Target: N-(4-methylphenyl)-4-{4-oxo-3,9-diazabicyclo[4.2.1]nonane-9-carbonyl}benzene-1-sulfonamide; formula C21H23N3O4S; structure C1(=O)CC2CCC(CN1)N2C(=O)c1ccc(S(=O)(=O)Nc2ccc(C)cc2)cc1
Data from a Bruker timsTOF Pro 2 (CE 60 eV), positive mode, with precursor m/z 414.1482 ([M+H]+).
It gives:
large [30-100%]: 210.0916 167.0731 107.0731 106.0655. medium [5-30%]: 182.0960 181.0887 121.0286 104.0259 82.0653 79.0547 77.0390. small [0-5%]: 185.0837 183.0803 180.0809 166.0680 76.0312.
Collision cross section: 204.6
